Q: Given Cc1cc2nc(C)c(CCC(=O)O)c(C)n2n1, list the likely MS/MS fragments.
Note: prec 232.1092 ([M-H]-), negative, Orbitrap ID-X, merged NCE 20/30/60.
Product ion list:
S (> 30 %): [188.119 [C11H14N3-], 232.108 [C12H14N3O2-]]
M (5–30 %): [214.098 [C12H12N3O-], 160.087 [C9H10N3-], 172.088 [C10H10N3-]]
W (≤ 5 %): [96.056, 173.095 [C10H11N3-], 44.998 [CHO2-]]
